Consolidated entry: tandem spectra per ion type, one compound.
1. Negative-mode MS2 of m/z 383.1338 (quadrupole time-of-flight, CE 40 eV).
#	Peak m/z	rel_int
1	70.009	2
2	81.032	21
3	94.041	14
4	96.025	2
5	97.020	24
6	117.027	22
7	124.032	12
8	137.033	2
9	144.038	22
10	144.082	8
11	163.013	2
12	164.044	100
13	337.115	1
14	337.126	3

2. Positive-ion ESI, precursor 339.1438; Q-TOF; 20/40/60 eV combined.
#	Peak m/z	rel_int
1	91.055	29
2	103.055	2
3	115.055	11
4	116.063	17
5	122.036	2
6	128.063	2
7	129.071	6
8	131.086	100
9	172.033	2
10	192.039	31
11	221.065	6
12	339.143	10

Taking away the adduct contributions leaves 338.1356 from 383.1338 as [M+HCOO]-, 338.1365 from 339.1438 as [M+H]+.
- Determine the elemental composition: C16H17F3N4O
- Major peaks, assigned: from the [M+HCOO]- precursor, 164.044 C5H5F3N3-, 144.082 C10H10N-, 144.038 C5H4F2N3-, 124.032 C5H3FN3-, 94.041 C4H4N3-
- Structure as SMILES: O=C(NCc1ccc(C2CC2)cc1)Nc1cnn(CC(F)(F)F)c1
